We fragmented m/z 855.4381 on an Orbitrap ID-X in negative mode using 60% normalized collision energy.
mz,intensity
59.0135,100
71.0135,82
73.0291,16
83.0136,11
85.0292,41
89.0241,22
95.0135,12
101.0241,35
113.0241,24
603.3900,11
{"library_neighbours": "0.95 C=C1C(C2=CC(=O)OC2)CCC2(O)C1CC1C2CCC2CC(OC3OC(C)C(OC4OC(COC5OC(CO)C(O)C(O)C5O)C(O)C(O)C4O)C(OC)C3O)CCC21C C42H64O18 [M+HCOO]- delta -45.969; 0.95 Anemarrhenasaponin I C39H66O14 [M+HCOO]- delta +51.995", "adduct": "[M+HCOO]-", "formula": "C42H66O15", "fragments": "113.0241 C5H5O3-, 101.0241 C4H5O3-, 95.0135 C5H3O2-, 89.0241 C3H5O3-, 85.0292 C4H5O2-, 73.0291 C3H5O2-, 71.0135 C3H3O2-, 59.0135 C2H3O2-", "np_class": "Terpenoids / Triterpenoids / Ursane and Taraxastane triterpenoids", "smiles": "CC1CCC2(C(=O)OC3OC(CO)C(O)C(O)C3O)CCC3(C(=O)O)C(=CCC4C5(C)CCC(OC6OC(CO)C(O)C(O)C6O)C(C)(C)C5CCC43C)C2C1C", "main_family": "Rubiaceae"}
